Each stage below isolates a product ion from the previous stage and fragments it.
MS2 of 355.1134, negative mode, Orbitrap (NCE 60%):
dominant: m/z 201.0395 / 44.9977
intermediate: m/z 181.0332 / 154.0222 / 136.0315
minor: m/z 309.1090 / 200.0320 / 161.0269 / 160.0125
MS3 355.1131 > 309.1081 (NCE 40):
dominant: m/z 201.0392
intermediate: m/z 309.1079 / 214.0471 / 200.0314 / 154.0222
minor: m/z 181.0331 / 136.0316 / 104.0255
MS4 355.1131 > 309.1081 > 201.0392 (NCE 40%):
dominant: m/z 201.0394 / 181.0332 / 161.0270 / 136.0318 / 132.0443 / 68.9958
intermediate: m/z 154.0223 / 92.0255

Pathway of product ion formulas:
C14H14F3N6O2- -(CH2O2)-> C13H12F3N6- -(C6H8N2)-> C7H4F3N4-
Question: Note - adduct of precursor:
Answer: [M+HCOO]-
Question: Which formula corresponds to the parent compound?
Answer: C13H13F3N6
Question: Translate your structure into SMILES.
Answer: Cn1cc(CCNc2nccn3nc(C(F)(F)F)cc23)cn1
